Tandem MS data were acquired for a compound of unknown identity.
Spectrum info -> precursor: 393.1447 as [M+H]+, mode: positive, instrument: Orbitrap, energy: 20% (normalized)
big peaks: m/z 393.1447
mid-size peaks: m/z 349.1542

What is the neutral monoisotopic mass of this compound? 392.1372. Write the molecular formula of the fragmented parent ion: C22H21N2O5+. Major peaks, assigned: 349.1542 C21H21N2O3+. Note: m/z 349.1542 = C21H21N2O3+. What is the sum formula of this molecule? C22H20N2O5. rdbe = 14. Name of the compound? 7-Ethyl-10-hydroxycamptothecin. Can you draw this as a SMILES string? C1c2c(nc3ccc(O)cc3c2CC)-c2cc3c(c(=O)n21)COC(=O)C3(O)CC.
